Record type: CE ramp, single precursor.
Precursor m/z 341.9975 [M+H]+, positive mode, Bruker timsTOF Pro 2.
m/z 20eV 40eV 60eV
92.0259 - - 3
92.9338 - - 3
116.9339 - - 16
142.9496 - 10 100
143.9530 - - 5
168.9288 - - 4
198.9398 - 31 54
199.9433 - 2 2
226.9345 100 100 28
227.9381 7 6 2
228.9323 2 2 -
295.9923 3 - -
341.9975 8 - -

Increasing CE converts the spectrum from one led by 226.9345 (C8H4BrO3+) to one led by 142.9496 (C5H4Br+).
fragments	226.9345 C8H4BrO3+; 198.9398 C7H4BrO2+; 142.9496 C5H4Br+
formula	C13H12BrNO5
name	(2R)-1-(7-bromo-1,3-dioxaindane-5-carbonyl)pyrrolidine-2-carboxylic acid
smiles	O=C(O)C1CCCN1C(=O)c1cc(Br)c2c(c1)OCO2
